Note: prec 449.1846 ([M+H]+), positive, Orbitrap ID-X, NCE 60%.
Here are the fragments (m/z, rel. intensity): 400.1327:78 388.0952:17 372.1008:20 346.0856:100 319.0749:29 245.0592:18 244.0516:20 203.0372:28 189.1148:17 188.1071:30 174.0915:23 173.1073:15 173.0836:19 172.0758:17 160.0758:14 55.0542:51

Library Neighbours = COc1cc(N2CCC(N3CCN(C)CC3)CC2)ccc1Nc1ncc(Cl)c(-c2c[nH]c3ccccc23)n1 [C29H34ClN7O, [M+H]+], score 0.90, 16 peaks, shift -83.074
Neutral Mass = 448.1778
Formula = C24H25ClN6O
Precursor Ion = C24H26ClN6O+
Fragments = 400.1327 C23H19ClN5+, 346.0856 C19H13ClN5+, 319.0749 C18H12ClN4+, 188.1071 C12H14NO+, 55.0542 C4H7+
Class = Organoheterocyclic compounds > Piperidines > Phenylpiperidines
Groups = methoxy; primary amine; aniline nitrogen; benzene ring; indole; piperidine; pyrimidine
Smiles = COc1cc(N2CCC(N)CC2)ccc1Nc1ncc(Cl)c(-c2c[nH]c3ccccc23)n1
